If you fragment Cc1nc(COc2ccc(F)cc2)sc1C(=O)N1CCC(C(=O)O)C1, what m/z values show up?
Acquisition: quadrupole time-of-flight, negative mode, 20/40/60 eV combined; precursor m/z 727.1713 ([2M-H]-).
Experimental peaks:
30-100%: 363.082 [C17H16FN2O4S-] | 5-30%: 111.025 [C6H4FO-] 150.036 | 0-5%: 319.092 [C16H16FN2O2S-]
